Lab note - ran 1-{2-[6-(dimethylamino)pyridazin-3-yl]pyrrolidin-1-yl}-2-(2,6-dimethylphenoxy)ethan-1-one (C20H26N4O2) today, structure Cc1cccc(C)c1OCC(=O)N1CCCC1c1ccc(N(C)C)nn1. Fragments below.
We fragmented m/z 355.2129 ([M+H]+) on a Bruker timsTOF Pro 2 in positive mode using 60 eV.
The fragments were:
(91.0543, 22),(106.0654, 29),(118.0529, 50),(118.0652, 18),(119.0604, 32),(122.0713, 26),(131.0609, 81),(132.0681, 61),(132.0814, 28),(133.0790, 79),(137.0954, 98),(146.0719, 23),(160.0877, 42),(161.0952, 88),(174.1032, 100),(176.1188, 72)
